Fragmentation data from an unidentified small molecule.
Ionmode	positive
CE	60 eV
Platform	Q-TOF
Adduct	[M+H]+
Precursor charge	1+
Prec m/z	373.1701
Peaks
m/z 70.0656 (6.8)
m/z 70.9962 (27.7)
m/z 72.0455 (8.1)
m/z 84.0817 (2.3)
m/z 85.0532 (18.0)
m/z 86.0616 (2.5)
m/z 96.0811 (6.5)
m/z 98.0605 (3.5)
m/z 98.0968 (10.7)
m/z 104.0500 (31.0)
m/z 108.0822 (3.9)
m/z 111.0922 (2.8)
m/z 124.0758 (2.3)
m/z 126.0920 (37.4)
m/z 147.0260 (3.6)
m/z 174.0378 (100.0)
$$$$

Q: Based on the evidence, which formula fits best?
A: C19H24N4O2S
Q: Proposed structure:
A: CN(C(=O)NCc1csc(-c2ccccc2)n1)C1CCN2CCOC1C2
